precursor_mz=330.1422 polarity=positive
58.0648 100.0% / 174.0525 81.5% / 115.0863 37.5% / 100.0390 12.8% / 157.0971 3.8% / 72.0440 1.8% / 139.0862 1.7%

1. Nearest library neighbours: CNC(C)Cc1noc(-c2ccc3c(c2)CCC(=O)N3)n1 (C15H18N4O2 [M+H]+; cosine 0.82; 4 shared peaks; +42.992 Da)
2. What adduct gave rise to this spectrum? [M+H]+
3. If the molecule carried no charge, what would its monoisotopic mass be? 329.1351
4. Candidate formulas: C13H15N9O2 (+0.2 ppm), C15H18F3N3O2 (-0.6 ppm), C14H29Cl2NOS (+0.7 ppm), C10H19ClF3N7 (+2.0 ppm); 26 CHNOPSFCl formulas within 5 ppm
5. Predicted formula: C15H18F3N3O2
6. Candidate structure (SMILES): NC(CC(=O)NCC(=O)NC1CC1)Cc1cc(F)c(F)cc1F
7. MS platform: Orbitrap ID-X
8. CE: 30% (normalized)
